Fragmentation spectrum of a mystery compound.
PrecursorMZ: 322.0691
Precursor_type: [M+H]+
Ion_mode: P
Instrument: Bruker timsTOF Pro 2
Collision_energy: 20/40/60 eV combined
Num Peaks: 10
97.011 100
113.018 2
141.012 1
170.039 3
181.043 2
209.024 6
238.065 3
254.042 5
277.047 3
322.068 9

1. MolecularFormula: C14H15N3O2S2
2. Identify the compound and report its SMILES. O=C(Cc1csc(NC(=O)C2CC2)n1)NCc1cccs1
